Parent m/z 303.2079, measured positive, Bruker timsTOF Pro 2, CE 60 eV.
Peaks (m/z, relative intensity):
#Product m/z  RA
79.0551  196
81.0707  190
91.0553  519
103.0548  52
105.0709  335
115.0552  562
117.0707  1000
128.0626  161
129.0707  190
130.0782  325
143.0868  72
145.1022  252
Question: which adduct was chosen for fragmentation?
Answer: [M+H]+
Question: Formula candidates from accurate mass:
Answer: C11H26N8S (+1.7 ppm), C18H26N2O2 (+4.0 ppm), C13H27ClN6 (+6.8 ppm), C15H30N2O2S (-7.2 ppm), C23H26 (-9.4 ppm); 13 CHNOPSFCl formulas within 10 ppm
Question: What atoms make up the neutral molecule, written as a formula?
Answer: C18H26N2O2
Question: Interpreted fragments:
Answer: 117.0707 C9H9+, 115.0552 C9H7+, 91.0553 C7H7+
Question: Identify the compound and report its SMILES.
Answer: O=C(NCCC1Cc2ccccc2C1)NC1CCC(O)CC1
